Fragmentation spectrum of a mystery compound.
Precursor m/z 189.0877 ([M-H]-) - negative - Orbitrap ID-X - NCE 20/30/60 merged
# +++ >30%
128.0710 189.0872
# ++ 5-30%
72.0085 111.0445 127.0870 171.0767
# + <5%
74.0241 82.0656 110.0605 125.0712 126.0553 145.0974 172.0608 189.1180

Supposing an [M-H]- ion, M works out to 189.0877 + 1.0073 = 190.0950 Da.
A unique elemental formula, C7H14N2O4, is obtained at 5 ppm (-2.0 ppm; RDBE 2).
Given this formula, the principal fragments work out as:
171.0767 C7H11N2O3-, loss of water (H2O)
145.0974 C6H13N2O2-, loss of carbon dioxide (CO2)
128.0710 C6H10NO2-, loss of CH3NO2
127.0870 C6H11N2O-, loss of CH2O3
126.0553 C6H8NO2-, loss of CH5NO2
111.0445 C6H7O2-, loss of CH6N2O2
72.0085 C2H2NO2-, loss of C5H11NO2
Identify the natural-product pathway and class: Amino acids and Peptides; Small peptides
Conclusion: 2,6-Diaminopimelic acid, C7H14N2O4, NC(CCCC(N)C(=O)O)C(=O)O.
